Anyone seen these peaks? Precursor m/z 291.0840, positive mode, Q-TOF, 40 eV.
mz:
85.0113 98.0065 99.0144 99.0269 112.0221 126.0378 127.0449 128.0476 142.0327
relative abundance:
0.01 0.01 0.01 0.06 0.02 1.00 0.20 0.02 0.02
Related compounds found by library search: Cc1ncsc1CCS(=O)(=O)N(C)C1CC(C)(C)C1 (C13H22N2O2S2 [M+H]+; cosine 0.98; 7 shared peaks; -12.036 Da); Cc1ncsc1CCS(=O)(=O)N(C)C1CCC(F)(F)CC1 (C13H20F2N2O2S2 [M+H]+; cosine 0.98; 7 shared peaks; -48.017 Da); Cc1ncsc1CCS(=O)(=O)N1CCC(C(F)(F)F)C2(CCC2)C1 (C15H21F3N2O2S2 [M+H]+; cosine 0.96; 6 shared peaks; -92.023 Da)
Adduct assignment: [M+H]+
What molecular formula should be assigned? C11H18N2O3S2
Precursor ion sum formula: C11H19N2O3S2+
Assigned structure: Cc1ncsc1CCS(=O)(=O)N1CCC(O)CC1
